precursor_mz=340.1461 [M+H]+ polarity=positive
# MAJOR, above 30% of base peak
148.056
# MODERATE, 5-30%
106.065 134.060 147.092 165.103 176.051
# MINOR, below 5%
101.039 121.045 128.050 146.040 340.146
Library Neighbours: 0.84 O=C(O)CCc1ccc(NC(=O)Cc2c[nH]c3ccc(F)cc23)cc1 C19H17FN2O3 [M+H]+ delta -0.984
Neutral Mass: 339.1383
Formula: C19H18FN3O2
Precursor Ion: C19H19FN3O2+
Fragments: 165.103 C9H13N2O+, 148.056 C9H7FN+, 106.065 C7H8N+
Smiles: CNC(=O)Cc1ccccc1NC(=O)Cc1c[nH]c2cc(F)ccc12
Name: 2-{2-[2-(6-fluoro-1H-indol-3-yl)acetamido]phenyl}-N-methylacetamide
Instrument: Bruker timsTOF Pro 2
Collision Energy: stepped 20/40/60 eV
Ccs: 181.0
